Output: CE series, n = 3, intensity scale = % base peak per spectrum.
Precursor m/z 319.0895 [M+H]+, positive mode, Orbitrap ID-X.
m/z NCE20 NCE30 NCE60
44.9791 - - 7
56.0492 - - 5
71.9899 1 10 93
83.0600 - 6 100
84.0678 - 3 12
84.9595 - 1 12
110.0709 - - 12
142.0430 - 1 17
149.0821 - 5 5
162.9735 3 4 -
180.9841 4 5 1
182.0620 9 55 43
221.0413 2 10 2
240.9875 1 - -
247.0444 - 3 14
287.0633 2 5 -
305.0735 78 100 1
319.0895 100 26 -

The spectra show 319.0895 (C11H19N4O3S2+) as the strongest signal at low energy, with 83.0600 (C4H7N2+) taking its place at high energy.
Determine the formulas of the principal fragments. 305.0735 C10H17N4O3S2+; 182.0620 C7H10N4S+; 142.0430 C5H8N3S+; 84.0678 C4H8N2+; 83.0600 C4H7N2+; 71.9899 C2H2NS+. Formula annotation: C11H18N4O3S2. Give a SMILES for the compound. COCc1nsc(N2CCN(S(=O)(=O)C3CC3)CC2)n1. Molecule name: 1-(cyclopropanesulfonyl)-4-[3-(methoxymethyl)-1,2,4-thiadiazol-5-yl]piperazine.
